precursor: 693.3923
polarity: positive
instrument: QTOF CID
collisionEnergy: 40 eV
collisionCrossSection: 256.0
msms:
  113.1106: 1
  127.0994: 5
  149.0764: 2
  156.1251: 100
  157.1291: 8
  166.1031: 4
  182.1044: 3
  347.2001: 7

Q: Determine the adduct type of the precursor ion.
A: [2M+H]+
Q: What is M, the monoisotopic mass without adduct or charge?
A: 346.1917
Q: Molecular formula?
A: C17H23FN6O
Q: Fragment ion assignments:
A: 166.1031 C10H13FN+; 156.1251 C6H14N5+; 127.0994 C5H11N4+
Q: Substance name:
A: 1-[(1-butyl-1H-1,2,3,4-tetrazol-5-yl)methyl]-3-{[1-(3-fluorophenyl)cyclopropyl]methyl}urea
Q: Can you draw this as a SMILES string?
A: CCCCn1nnnc1CNC(=O)NCC1(c2cccc(F)c2)CC1
